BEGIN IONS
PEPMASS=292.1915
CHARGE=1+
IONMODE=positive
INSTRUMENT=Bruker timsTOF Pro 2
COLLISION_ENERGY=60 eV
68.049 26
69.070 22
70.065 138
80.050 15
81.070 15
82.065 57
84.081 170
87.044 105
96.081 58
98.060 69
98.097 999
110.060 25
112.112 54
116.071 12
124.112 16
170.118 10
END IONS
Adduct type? [M+H]+. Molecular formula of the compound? C17H25NO3. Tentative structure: Cc1cccc(C)c1OC1CCN(CCCC(=O)O)CC1. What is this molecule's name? 4-[4-(2,6-dimethylphenoxy)piperidin-1-yl]butanoic acid.
